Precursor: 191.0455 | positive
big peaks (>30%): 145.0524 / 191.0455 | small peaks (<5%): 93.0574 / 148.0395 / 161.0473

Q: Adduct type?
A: [M+H]+
Q: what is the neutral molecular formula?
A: C9H6N2O3
Q: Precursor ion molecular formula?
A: C9H7N2O3+
Q: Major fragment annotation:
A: 145.0524 C9H7NO+
Q: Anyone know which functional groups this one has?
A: phenol, nitro, benzene ring, pyridine
Q: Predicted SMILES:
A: O=[N+]([O-])c1ccc(O)c2ncccc12
Q: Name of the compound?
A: Nitroxoline
Q: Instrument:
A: Orbitrap ID-X
Q: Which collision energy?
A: 20% (normalized)
